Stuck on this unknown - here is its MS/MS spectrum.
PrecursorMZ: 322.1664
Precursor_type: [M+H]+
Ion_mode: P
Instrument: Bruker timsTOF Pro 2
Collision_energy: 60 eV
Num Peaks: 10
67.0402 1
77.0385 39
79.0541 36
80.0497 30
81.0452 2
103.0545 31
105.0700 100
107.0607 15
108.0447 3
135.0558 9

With [M+H]+ as the ion type, we get M = 322.1664 - 1.0073 = 321.1591.
Of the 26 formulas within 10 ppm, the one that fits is C18H19N5O (+0.5 ppm, RDBE 12).
Can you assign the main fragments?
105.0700 C8H9+, loss of C10H11N5O
103.0545 C8H7+, loss of C10H13N5O
80.0497 C5H6N+, loss of C13H14N4O
79.0541 C6H7+, loss of C12H13N5O
77.0385 C6H5+, loss of C12H15N5O; phenyl
Fragment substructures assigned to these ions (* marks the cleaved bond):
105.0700 *C(C)c1ccccc1
103.0545 *C(C)c1ccccc1
79.0541 *c1ccccc1
77.0385 *c1ccccc1
Result: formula C18H19N5O, SMILES c1(C(=O)Nc2cnn(C(C)c3ccccc3)c2)c[nH]nc1C1CC1
